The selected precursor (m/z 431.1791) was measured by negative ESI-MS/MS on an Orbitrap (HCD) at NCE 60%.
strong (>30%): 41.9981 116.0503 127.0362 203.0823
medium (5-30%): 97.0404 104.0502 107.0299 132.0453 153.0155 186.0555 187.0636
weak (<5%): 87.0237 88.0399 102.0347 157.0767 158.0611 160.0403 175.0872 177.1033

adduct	[M-H]-
formula	C23H26F2N2O4
rdbe	11
groups	ester, amide, benzene ring, aryl fluoride
name	dapt
smiles	CC(NC(=O)Cc1cc(F)cc(F)c1)C(=O)NC(C(=O)OC(C)(C)C)c1ccccc1
